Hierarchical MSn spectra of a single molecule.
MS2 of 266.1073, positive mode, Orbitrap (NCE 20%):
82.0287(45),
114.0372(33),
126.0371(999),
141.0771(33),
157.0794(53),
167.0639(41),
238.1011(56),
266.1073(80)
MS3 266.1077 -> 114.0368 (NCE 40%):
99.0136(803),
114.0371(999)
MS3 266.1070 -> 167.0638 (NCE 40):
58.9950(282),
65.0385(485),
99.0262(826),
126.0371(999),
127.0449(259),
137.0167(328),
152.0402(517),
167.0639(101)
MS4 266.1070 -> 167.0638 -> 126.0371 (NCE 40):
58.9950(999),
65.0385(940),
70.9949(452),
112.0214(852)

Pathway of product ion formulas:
C11H16N5OS+ -(C6H8N4O)-> C5H8NS+
C11H16N5OS+ -(C3H5N3O)-> C8H11N2S+ -(C2H3N)-> C6H8NS+
Precursor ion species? [M+H]+
Assigned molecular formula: C11H15N5OS
Structural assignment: CCc1cnc(CN(C)C(=O)c2cnnn2C)s1
Name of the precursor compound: N-[(5-ethyl-1,3-thiazol-2-yl)methyl]-N,1-dimethyl-1H-1,2,3-triazole-5-carboxamide
